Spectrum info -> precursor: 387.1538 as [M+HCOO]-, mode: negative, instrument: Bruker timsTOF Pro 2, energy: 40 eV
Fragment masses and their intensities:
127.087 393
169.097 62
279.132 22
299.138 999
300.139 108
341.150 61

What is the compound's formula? C17H21F3N2O2. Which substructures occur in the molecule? amide, benzene ring, piperidine, trifluoromethyl. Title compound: 1-acetyl-N-{[2-methyl-4-(trifluoromethyl)phenyl]methyl}piperidine-3-carboxamide. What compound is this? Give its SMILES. CC(=O)N1CCCC(C(=O)NCc2ccc(C(F)(F)F)cc2C)C1.
